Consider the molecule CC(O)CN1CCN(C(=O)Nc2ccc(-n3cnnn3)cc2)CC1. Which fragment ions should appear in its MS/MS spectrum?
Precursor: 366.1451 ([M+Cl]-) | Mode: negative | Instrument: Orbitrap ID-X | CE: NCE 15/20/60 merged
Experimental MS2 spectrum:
(133.040 m/z, 42) "C7H5N2O-",
(158.035 m/z, 536),
(302.162 m/z, 174),
(330.168 m/z, 1000) "C15H20N7O2-"
